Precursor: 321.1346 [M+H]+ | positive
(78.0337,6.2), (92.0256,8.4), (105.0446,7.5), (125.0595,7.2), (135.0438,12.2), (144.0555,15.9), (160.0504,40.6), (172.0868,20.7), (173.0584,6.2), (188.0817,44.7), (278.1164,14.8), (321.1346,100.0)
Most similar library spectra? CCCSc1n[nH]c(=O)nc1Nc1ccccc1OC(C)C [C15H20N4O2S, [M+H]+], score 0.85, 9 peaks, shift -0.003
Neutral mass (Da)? 320.1273
Best-fit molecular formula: C18H16N4O2
Fragment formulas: 92.0256 C6H4O+
Q: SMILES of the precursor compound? CCn1cnc2ccc(-c3noc(-c4cccc(OC)c4)n3)cc21
Known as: 1-ETHYL-6-[5-(3-METHOXYPHENYL)-1,2,4-OXADIAZOL-3-YL]-1H-1,3-BENZODIAZOLE
Instrument: Orbitrap ID-X, MSn scans merged into one pseudo-MS2
Collision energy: merged NCE 20/40/60
